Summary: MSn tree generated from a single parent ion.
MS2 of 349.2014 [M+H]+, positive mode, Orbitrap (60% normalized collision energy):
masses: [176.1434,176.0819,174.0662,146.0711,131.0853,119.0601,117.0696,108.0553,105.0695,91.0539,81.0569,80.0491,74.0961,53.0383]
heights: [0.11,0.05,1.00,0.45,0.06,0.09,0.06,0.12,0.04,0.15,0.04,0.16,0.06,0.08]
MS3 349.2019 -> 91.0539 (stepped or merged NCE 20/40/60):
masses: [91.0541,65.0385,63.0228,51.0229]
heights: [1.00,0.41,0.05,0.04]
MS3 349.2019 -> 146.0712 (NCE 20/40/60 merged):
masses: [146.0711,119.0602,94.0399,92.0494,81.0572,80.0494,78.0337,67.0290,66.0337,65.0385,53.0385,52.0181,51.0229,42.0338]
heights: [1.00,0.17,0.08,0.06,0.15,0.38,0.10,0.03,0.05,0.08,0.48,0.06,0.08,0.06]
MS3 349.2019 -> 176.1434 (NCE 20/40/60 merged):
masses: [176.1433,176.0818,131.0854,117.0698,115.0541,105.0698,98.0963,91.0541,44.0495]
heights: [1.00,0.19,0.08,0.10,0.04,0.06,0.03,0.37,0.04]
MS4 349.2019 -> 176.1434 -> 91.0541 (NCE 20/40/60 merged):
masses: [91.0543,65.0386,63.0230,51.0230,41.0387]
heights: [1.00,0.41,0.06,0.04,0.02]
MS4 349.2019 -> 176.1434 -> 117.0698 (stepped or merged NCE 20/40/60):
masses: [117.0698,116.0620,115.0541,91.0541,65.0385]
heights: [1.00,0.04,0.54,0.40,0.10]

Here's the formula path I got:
C21H25N4O+ -(C14H18N4O)-> C7H7+
C21H25N4O+ -(C13H17NO)-> C8H8N3+
C21H25N4O+ -(C9H7N3O)-> C12H18N+ -(C5H11N)-> C7H7+
C21H25N4O+ -(C9H7N3O)-> C12H18N+ -(C3H9N)-> C9H9+
- Which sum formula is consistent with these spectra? C21H24N4O
- What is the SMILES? Cc1nc2ccnn2c(C)c1C(=O)N1CCCC(c2ccccc2)CC1
